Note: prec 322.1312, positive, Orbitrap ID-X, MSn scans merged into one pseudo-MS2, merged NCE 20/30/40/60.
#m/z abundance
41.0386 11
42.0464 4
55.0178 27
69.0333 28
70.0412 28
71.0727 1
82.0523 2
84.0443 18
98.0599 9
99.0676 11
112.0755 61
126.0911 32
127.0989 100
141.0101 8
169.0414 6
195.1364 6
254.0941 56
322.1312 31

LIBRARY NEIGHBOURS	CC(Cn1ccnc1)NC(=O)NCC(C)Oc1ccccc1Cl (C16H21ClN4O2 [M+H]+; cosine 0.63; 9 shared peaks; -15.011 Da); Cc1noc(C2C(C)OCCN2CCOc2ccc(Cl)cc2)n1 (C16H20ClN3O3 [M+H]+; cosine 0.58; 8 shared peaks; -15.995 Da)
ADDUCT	[M+H]+
NEUTRAL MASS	321.1244
FORMULA	C16H20ClN3O2
FRAGMENTS	254.0941 C13H17ClNO2+; 127.0989 C7H13NO+; 126.0911 C7H12NO+; 112.0755 C6H10NO+; 69.0333 C4H5O+
GROUPS	amide; benzene ring; imidazole; aryl chloride
SMILES	c1(Cl)ccc(OC(C)(C)C(=O)NCCCn2ccnc2)cc1
